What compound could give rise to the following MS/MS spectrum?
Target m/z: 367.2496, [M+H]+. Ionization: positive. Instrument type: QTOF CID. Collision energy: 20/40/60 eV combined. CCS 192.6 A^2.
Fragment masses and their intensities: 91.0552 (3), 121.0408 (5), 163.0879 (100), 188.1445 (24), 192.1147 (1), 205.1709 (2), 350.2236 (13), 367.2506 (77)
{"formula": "C22H30N4O", "smiles": "CC1CCc2n[nH]c(C(=O)N3CCC(C(CN)c4ccccc4)CC3)c2C1"}
